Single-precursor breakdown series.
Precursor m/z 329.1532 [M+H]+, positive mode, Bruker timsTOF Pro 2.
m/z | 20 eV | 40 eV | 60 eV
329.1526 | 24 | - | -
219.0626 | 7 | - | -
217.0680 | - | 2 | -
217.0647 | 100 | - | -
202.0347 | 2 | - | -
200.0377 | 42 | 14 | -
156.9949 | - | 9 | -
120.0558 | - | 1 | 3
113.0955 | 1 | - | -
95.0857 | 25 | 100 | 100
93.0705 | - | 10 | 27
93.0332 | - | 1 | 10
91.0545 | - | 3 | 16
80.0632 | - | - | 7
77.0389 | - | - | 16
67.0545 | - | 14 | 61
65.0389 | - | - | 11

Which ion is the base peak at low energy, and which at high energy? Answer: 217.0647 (C8H13N2O3S+) and 95.0857 (C7H11+), respectively.
Question: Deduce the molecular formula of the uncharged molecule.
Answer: C15H24N2O4S
Question: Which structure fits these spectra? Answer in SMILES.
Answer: NS(=O)(=O)c1ccc(OCCNC2(CCO)CCCC2)cc1
